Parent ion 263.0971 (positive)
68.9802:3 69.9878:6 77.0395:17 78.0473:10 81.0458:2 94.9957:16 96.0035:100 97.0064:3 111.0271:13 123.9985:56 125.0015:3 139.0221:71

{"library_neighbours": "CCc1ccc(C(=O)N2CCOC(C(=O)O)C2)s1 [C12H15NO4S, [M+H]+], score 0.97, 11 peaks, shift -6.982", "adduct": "[M+H]+", "candidate_formulas": "C17H11FN2 (-3.1 ppm), C12H20ClO2P (+3.4 ppm), C12H14N4OS (+3.8 ppm), C11H18O5S (+8.9 ppm); 24 CHNOPSFCl formulas within 10 ppm", "formula": "C12H14N4OS", "fragments": "139.0221 C7H7OS+; 96.0035 C5H4S+; 94.9957 C5H3S+", "rdbe": "8", "smiles": "c1cc(CC)sc1C(=O)NCc1nccc(N)n1", "instrument": "Bruker timsTOF Pro 2", "collision_energy": "60 eV"}
